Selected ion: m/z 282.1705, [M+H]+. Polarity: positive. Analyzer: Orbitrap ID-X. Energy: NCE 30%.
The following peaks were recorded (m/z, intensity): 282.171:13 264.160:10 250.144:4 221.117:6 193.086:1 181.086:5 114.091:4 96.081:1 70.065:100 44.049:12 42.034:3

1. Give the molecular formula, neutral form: C15H23NO4
2. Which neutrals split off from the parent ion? H2O (water) to 264.160
3. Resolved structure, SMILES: COc1cc(OC)c(C2CCN(C)CC2O)c(OC)c1
4. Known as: 1-methyl-4-(2,4,6-trimethoxyphenyl)piperidin-3-ol
